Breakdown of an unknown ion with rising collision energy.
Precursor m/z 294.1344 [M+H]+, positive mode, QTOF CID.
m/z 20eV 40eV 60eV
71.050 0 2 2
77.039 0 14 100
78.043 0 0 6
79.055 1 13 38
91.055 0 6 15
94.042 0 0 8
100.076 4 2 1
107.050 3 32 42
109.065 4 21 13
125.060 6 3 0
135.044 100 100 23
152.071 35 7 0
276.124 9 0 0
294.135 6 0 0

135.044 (C8H7O2+) dominates at low energy and 77.039 (C6H5+) at high energy.
- For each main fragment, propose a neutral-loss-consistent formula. 152.071 C8H10NO2+, 135.044 C8H7O2+, 109.065 C7H9O+, 107.050 C7H7O+, 91.055 C7H7+, 79.055 C6H7+, 77.039 C6H5+
- Formula: C15H19NO5
- 2D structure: Cc1ccc(C(=O)NC2(CC(=O)O)CCOCC2)cc1O
